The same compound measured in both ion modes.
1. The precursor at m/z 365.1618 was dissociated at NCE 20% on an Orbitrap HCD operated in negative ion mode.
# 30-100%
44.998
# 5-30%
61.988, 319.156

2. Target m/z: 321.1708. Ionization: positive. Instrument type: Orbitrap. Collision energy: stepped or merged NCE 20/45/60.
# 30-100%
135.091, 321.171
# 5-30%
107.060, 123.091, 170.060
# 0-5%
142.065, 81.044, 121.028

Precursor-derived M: 320.1636 from 365.1618 as [M+HCOO]-, 320.1635 from 321.1708 as [M+H]+.
MolecularFormula: C19H20N4O
Q: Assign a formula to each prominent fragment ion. from the [M+H]+ precursor, 170.060 C11H8NO+; 142.065 C10H8N+; 135.091 C8H11N2+; 123.091 C7H11N2+; 107.060 C6H7N2+
Please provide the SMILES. O=C(NCc1cnn2c1CCCC2)c1ccc(-n2cccc2)cc1
